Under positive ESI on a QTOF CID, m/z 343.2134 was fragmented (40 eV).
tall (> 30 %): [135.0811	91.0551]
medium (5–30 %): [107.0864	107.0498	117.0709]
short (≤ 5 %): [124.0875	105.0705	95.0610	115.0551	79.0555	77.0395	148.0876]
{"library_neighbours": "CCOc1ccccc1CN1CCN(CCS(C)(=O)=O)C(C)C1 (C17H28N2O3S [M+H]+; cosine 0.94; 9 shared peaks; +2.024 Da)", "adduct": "[M+H]+", "neutral_mass": "342.2056", "formula": "C19H26N4O2", "precursor_ion": "C19H27N4O2+", "fragments": "135.0811 C9H11O+; 124.0875 C6H10N3+; 117.0709 C9H9+; 107.0864 C8H11+; 107.0498 C7H7O+; 105.0705 C8H9+; 95.0610 C5H7N2+; 91.0551 C7H7+", "diagnostic_ions": "91.0551 = benzyl/tropylium, 77.0395 = phenyl", "smiles": "CCOc1ccccc1CN(C)C(=O)C1CNCC1c1cnn(C)c1"}
